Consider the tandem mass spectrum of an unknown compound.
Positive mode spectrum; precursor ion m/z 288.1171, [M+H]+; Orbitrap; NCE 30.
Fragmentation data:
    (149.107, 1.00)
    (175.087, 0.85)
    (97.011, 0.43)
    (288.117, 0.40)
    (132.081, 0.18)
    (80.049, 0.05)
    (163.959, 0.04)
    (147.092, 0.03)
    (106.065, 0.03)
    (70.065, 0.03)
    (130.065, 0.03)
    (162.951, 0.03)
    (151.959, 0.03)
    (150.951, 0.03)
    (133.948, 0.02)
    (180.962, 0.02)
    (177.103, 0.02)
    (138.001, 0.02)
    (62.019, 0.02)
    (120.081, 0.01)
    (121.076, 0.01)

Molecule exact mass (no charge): 287.1092. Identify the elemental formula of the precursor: C15H18N3OS+. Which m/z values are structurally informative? 70.065 = pyrrolinium (proline/pyrrolidine immonium). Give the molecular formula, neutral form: C15H17N3OS. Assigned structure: O=C(NCc1ccsc1)N1CCCC1c1cccnc1.
